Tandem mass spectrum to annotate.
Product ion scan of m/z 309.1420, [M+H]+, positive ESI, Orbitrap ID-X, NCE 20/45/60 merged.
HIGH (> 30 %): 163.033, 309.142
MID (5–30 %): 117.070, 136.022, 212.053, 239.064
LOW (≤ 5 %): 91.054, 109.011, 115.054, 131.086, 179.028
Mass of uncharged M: 308.1347
What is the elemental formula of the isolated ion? C19H21N2S+
Which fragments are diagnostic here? 91.054 = benzyl/tropylium
What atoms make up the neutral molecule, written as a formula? C19H20N2S
What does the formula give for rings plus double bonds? 11
Which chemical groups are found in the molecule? aniline nitrogen, thioether, benzene ring
Proposed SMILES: CC(C)C1CN2C(=NC1c1ccccc1)Sc1ccccc12
